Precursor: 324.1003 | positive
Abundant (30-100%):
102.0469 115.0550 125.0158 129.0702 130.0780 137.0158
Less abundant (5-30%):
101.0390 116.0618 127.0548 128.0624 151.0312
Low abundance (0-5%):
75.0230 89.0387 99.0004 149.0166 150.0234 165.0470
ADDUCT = [M+H]+
FORMULA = C16H18ClNO4
FRAGMENTS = 137.0158 C8H6Cl+; 130.0780 C10H10+; 129.0702 C10H9+; 125.0158 C7H6Cl+; 116.0618 C9H8+; 115.0550 C9H7+; 102.0469 C8H6+; 101.0390 C8H5+
SMILES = O=C(O)C1CN(C(=O)C2(c3ccc(Cl)cc3)CCC2)CCO1
INSTRUMENT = Bruker timsTOF Pro 2
COLLISION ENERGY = 60 eV
CCS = 169.7
